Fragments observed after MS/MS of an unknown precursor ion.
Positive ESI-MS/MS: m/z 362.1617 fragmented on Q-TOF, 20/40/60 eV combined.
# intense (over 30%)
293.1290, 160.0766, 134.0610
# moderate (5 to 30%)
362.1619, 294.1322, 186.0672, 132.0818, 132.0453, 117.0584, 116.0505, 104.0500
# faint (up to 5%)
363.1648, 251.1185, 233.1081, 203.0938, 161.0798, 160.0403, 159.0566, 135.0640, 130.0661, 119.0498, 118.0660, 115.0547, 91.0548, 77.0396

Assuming [M+H]+, what neutral mass results? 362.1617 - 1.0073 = 361.1544 Da.
formula_candidates=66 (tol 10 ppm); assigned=C20H19N5O2; error=+1.5 ppm; rdbe=14
Fragments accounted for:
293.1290 C18H17N2O2+, loss of C2H3N3
186.0672 C10H8N3O+, loss of C10H12N2O
160.0766 C10H10NO+, loss of C10H10N4O
134.0610 C8H8NO+, loss of C12H12N4O
132.0818 C9H10N+, loss of C11H10N4O2
132.0453 C8H6NO+, loss of C12H14N4O
117.0584 C8H7N+, loss of C12H13N4O2
116.0505 C8H6N+, loss of C12H14N4O2
104.0500 C7H6N+, loss of C13H14N4O2
Putative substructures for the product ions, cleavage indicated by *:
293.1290 *Cc1ccccc1C(=O)NC1CC(=O)N(c2ccccc2)C1
186.0672 *C(=O)c1ccccc1Cn1cncn1
160.0766 *C1CC(=O)N(c2ccccc2)C1
104.0500 *CN(*)c1ccccc1
Best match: N-(5-oxo-1-phenylpyrrolidin-3-yl)-2-[(1H-1,2,4-triazol-1-yl)methyl]benzamide (C20H19N5O2), SMILES O=C(NC1CC(=O)N(c2ccccc2)C1)c1ccccc1Cn1cncn1
